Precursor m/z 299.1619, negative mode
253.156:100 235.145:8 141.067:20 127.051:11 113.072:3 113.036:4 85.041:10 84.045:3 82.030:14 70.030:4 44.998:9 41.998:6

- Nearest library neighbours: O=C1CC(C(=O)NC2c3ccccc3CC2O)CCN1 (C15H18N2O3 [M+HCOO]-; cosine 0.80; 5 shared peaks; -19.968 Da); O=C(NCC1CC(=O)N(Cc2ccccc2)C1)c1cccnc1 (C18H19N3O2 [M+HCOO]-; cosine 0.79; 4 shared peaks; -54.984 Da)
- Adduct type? [M+HCOO]-
- Which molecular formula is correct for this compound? C13H22N2O3
- What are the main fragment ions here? 253.156 C13H21N2O3-, 235.145 C13H19N2O2-, 141.067 C6H9N2O2-, 127.051 C5H7N2O2-, 85.041 C3H5N2O-, 82.030 C4H4NO-, 70.030 C3H4NO-, 41.998 CNO-
- Which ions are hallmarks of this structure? 41.998 = cyanate
- Notes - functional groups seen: amide; lactam; alcohol
- SMILES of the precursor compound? CC1CCCC(O)(CNC(=O)C2CCC(=O)N2)C1
- Instrument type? Orbitrap ID-X, MSn scans merged into one pseudo-MS2
- Collision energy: merged NCE 15/20/40/60
